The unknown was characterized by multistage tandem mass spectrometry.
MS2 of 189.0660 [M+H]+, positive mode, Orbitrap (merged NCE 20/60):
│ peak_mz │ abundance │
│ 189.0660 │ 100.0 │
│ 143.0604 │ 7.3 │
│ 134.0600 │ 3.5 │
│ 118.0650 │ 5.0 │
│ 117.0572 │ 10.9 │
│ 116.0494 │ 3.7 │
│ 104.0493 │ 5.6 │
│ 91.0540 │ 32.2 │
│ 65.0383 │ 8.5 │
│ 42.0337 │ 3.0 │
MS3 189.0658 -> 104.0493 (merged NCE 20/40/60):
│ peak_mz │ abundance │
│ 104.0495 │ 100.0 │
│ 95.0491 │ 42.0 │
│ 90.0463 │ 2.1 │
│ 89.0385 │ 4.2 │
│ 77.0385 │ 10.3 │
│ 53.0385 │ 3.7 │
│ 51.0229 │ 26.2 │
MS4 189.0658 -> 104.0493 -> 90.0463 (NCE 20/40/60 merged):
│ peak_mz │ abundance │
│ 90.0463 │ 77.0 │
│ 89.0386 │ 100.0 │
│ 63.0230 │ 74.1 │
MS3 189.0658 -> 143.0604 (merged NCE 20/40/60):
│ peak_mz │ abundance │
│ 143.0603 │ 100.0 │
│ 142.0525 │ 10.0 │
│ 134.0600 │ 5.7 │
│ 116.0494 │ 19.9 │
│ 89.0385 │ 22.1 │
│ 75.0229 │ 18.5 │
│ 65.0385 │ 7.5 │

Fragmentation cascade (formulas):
C10H9N2O2+ -(CH2O2)-> C9H7N2+
Identify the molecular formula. C10H8N2O2. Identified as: 3-(1H-imidazol-1-yl)benzoic acid. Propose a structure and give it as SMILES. O=C(O)c1cccc(-n2ccnc2)c1.
